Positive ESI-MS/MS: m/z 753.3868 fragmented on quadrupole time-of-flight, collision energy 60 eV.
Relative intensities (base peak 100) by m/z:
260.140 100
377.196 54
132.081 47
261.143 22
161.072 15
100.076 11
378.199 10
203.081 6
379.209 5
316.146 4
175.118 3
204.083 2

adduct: [2M+H]+
formula: C22H24N4O2
smiles: Cc1[nH]c(=O)c(C#N)c(C)c1CCC(=O)NCCCn1ccc2ccccc21
